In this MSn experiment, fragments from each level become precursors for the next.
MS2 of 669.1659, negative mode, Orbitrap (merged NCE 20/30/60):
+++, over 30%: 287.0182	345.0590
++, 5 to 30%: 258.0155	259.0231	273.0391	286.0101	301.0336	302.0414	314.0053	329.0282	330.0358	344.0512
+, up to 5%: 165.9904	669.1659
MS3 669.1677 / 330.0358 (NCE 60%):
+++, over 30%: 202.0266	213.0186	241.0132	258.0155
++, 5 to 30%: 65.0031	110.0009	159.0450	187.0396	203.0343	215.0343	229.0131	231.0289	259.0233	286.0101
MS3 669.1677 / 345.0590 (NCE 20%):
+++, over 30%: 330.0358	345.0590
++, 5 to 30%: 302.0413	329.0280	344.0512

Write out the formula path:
C29H33O18-, minus C13H23O10 gives C16H10O8-
C29H33O18-, minus C12H20O10 gives C17H13O8-
1. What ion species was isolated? [M-H]-
2. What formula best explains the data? C29H34O18
3. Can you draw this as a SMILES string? C1(CO)OC(OCC2OC(Oc3c(-c4ccc(O)c(OC)c4)oc4cc(O)c(OC)c(O)c4c3=O)C(O)C(O)C2O)C(O)C(O)C1O
4. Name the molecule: Spinacetin 3-gentiobioside
